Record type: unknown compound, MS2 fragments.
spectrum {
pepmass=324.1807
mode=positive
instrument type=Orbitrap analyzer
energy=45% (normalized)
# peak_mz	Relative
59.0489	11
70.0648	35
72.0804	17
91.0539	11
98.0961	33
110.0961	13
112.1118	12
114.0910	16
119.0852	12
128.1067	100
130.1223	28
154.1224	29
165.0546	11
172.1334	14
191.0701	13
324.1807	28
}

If [M+H]+ is correct, the neutral compound is 324.1807 - 1.0073 = 323.1734 Da.
Candidates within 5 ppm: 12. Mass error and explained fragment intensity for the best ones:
C17H25NO5 +0.5 ppm, 100%
C15H27F2NO2S +1.1 ppm, 94%
C10H25N7O3S -1.7 ppm, 91%
On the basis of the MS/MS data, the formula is C17H25NO5 (+0.5 ppm; 6 rings and double bonds).
Assign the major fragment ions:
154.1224 C9H16NO+, loss of C8H10O4
130.1223 C7H16NO+, loss of C10H10O4
128.1067 C7H14NO+, loss of C10H12O4
114.0910 C6H12NO+, loss of C11H14O4
98.0961 C6H12N+, loss of C11H14O5
72.0804 C4H10N+, loss of C13H16O5
70.0648 C4H8N+, loss of C13H18O5
Which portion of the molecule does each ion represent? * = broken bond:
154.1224 *CC(*)CN1CC(C)OC(C)C1
130.1223 *CN1CC(C)OC(C)C1
128.1067 *CN1CC(C)OC(C)C1
114.0910 *N1CC(C)OC(C)C1
Best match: COC(=O)c1ccc(OCC(O)CN2CC(C)OC(C)C2)cc1 [C17H25NO5]
